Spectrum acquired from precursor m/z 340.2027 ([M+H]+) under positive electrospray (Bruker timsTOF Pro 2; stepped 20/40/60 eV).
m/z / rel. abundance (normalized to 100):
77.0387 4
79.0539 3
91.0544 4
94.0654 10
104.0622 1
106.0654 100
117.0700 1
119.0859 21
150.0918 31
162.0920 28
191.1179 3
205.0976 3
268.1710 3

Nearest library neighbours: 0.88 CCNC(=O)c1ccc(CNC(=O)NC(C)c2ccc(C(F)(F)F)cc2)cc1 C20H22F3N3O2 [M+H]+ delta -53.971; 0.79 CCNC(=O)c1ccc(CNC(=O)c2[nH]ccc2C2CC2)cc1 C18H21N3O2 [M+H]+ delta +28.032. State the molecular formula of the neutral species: C20H25N3O2. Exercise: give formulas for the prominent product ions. 162.0920 C10H12NO+; 150.0918 C9H12NO+; 106.0654 C7H8N+. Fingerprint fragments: 91.0544 = benzyl/tropylium, 77.0387 = phenyl. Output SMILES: CCNC(=O)c1ccc(CNC(=O)NCc2ccc(CC)cc2)cc1.
